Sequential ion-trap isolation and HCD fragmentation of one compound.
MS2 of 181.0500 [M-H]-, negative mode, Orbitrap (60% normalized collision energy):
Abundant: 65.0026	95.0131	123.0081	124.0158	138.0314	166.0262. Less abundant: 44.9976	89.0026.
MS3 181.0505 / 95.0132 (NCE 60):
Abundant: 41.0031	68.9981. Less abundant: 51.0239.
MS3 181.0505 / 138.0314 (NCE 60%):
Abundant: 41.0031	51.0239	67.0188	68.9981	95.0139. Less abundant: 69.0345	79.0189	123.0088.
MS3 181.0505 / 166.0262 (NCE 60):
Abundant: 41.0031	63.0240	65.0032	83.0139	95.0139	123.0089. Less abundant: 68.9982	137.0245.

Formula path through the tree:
C9H9O4-, minus C4H6O2 gives C5H3O2-
C9H9O4-, minus C2H3O gives C7H6O3-
C9H9O4-, minus CH3 gives C8H6O4-
formula: C9H10O4
smiles: COc1cc(O)cc(O)c1C(C)=O
name: 1-(2,4-Dihydroxy-6-methoxyphenyl)ethan-1-one
main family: Asteraceae
